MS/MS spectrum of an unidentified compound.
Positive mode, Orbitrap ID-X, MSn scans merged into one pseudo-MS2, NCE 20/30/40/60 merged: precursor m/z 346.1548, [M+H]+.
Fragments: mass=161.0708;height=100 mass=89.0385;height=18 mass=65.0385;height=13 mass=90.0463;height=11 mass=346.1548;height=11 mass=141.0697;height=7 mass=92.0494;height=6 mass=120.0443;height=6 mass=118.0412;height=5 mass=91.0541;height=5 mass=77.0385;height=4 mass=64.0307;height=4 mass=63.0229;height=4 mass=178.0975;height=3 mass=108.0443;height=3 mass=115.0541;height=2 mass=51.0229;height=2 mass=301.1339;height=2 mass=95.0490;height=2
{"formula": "C21H19N3O2", "smiles": "Cn1nc(CNC(=O)Cc2cccc3ccccc23)cc1-c1ccco1"}
